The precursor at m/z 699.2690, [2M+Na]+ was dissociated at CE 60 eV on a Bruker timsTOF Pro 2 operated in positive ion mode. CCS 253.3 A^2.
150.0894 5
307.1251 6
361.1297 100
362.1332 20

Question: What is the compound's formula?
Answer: C17H23ClN2O3
Question: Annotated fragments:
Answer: 150.0894 C7H13NNaO+
Question: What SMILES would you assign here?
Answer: C(O)C1CC2CCC1N2C(=O)NCC(OC)c1cccc(Cl)c1
